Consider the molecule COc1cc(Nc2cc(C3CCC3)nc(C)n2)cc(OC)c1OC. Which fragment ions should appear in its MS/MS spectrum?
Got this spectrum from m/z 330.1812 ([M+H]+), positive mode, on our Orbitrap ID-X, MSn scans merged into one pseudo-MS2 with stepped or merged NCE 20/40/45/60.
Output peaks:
54.034 (4.1)
105.045 (10.2) "C6H5N2+"
119.060 (8.8) "C7H7N2+"
120.068 (7.5) "C7H8N2+"
161.071 (13.0)
171.092 (4.0)
212.118 (34.0) "C13H14N3+"
213.126 (4.0) "C13H15N3+"
240.113 (11.9) "C14H14N3O+"
241.121 (39.6)
243.100 (11.9)
244.108 (7.9) "C13H14N3O2+"
268.108 (13.0) "C15H14N3O2+"
269.116 (4.2)
269.152 (9.0)
270.087 (5.0)
272.103 (36.2) "C14H14N3O3+"
286.119 (23.4) "C15H16N3O3+"
302.150 (45.6) "C16H20N3O3+"
330.181 (100.0) "C18H24N3O3+"
